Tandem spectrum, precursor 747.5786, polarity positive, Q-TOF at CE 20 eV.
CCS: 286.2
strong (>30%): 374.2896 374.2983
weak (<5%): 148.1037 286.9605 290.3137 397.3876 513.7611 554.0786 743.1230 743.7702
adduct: [2M+H]+
neutral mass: 373.2842
formula: C21H35N5O
